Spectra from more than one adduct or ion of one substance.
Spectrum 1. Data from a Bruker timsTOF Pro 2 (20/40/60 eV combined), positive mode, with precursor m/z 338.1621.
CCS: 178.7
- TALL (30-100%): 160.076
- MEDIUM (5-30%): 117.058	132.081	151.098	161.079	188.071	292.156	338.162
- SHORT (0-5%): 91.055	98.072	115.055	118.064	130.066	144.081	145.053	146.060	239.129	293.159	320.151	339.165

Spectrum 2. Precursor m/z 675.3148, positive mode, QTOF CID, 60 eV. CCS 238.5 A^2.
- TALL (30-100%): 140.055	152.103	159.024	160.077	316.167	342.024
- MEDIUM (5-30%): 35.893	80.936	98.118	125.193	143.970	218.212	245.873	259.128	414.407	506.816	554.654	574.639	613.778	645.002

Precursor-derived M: 337.1548 from 338.1621 as [M+H]+, 337.1538 from 675.3148 as [2M+H]+.
1. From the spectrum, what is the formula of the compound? C18H19N5O2
2. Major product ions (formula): from the [M+H]+ precursor, 292.156 C17H18N5+, 188.071 C11H10NO2+, 160.076 C10H10NO+, 132.081 C9H10N+, 117.058 C8H7N+
3. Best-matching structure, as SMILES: Cc1cc(NC(=O)C2CC(=O)N(C)c3ccccc32)nn1CCC#N
